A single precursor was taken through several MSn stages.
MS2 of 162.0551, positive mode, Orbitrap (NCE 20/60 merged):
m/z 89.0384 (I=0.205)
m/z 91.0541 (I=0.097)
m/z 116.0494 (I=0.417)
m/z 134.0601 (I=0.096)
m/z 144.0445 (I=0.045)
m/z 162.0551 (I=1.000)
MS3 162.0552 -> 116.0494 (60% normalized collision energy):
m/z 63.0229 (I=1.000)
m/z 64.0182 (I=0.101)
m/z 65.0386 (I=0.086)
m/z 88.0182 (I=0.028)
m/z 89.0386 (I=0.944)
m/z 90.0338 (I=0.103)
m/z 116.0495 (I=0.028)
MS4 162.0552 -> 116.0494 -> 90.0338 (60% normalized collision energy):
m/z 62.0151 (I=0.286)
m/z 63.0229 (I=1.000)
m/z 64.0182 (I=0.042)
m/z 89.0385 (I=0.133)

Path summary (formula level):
C9H8NO2+ -(CH2O2)-> C8H6N+ -(C2H2)-> C6H4N+
adduct	[M+H]+
formula	C9H7NO2
smiles	[nH]1ccc2c(O)cccc2c1=O
name	1,5-isoquinolinediol
